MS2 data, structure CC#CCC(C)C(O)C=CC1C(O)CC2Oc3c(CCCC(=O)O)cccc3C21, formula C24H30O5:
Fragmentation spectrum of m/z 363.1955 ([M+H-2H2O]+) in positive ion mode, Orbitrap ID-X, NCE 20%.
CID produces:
(363.1968 75%) C24H27O3+,
(217.0866 100%) C13H13O3+,
(183.1172 93%) C14H15+,
(159.1171 50%) C12H15+,
(157.1012 79%) C12H13+,
(145.1013 96%) C11H13+
